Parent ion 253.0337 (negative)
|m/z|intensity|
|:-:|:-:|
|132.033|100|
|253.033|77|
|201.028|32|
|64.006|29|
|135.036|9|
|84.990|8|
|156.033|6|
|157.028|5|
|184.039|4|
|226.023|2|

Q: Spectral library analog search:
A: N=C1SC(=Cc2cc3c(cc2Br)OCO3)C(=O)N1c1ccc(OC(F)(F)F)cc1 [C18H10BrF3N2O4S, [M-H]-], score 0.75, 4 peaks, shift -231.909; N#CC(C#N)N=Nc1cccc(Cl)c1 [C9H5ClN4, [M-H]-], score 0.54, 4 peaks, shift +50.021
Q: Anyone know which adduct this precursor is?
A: [M-H]-
Q: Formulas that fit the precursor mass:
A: C10H5F3N4O (-2.2 ppm), C13H4F2N4 (+2.3 ppm), C7H11F5O2S (+3.9 ppm); 14 CHNOPSFCl formulas within 5 ppm
Q: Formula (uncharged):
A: C10H5F3N4O
Q: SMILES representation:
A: N#CC(C#N)=NNc1ccc(OC(F)(F)F)cc1
Q: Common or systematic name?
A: FCCP
Q: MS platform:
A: Orbitrap ID-X, MSn scans merged into one pseudo-MS2
Q: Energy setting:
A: stepped or merged NCE 20/40/45/60
